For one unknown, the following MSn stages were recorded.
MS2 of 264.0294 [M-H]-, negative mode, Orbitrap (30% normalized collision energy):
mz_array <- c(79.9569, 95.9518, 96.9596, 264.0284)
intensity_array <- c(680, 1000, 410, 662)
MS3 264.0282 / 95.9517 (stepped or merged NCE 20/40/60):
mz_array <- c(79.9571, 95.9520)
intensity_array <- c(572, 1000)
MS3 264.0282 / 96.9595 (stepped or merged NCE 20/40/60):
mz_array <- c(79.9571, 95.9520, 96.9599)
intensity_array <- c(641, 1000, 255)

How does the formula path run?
C7H10N3O6S-, minus C7H10N3O2 gives O4S-
C7H10N3O6S-, minus C7H9N3O2 gives HO4S-
formula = C7H11N3O6S
smiles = NC(=O)C1CCC2CN1C(=O)N2OS(=O)(=O)O
name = Avibactam
